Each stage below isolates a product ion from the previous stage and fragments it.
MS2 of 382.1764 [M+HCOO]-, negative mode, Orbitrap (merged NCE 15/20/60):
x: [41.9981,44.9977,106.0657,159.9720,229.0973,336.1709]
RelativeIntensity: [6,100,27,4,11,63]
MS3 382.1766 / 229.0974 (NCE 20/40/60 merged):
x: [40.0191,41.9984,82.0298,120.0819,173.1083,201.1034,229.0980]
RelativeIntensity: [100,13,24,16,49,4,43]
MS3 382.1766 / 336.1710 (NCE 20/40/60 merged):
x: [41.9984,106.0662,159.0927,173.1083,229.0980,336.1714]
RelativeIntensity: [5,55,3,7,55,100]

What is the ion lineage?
C21H24N3O4-, minus C8H11NO2 gives C13H13N2O2-
C21H24N3O4-, minus CH2O2 gives C20H22N3O2-
1. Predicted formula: C20H23N3O2
2. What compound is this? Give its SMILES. c1(NC(=O)NC2CCN(c3ccc(C)c(C)c3)C2=O)ccccc1C
3. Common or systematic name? 3-[1-(3,4-DIMETHYLPHENYL)-2-OXOPYRROLIDIN-3-YL]-1-(2-METHYLPHENYL)UREA
